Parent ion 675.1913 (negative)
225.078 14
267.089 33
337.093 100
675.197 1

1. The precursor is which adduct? [2M-H]-
2. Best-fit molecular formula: C15H13F3N4O2
3. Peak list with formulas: 267.089 C14H11N4O2-; 225.078 C12H9N4O-
4. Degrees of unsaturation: 10
5. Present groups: alcohol; benzene ring; pyrazole; pyrimidine; trifluoromethyl
6. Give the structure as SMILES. Cc1ccccc1-n1ncc2c(=O)n(CC(O)C(F)(F)F)cnc21
7. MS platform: Bruker timsTOF Pro 2
8. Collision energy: 20 eV
9. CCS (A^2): 232.6
